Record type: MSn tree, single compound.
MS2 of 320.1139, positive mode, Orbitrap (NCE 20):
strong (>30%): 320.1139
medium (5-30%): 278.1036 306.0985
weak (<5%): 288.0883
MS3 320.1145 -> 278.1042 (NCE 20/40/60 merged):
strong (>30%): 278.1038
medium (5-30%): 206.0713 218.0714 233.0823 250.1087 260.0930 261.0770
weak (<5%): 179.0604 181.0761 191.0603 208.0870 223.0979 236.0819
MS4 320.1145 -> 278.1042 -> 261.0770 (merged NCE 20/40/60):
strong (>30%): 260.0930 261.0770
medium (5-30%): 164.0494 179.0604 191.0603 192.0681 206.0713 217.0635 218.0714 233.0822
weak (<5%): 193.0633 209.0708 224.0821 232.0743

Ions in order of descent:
C17H14N5O2+ -(C2H2O)-> C15H12N5O+ -(H3N)-> C15H9N4O+
Ion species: [M+H]+. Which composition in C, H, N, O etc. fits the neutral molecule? C17H13N5O2. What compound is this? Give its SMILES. COC(=O)c1cc2c([nH]c3ccccc32)c(-c2ccnc(N)n2)n1.
